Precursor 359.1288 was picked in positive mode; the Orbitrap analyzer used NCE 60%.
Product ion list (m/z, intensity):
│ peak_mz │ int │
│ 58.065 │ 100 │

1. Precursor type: [M+Na]+
2. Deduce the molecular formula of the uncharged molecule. C16H18F2N4O2
3. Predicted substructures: urea, benzene ring, pyrazole
4. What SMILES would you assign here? CC1COc2ccccc2CN1C(=O)Nc1ccn(CC(F)F)n1
